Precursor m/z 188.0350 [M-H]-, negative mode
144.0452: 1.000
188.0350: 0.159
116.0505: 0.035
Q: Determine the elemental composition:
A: C10H7NO3
Q: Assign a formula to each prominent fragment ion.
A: 144.0452 C9H6NO-, 116.0505 C8H6N-
Q: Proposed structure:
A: O=C(O)c1ncc2ccccc2c1O
Q: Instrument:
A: Orbitrap ID-X, MSn scans merged into one pseudo-MS2
Q: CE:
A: merged NCE 20/30/40/60
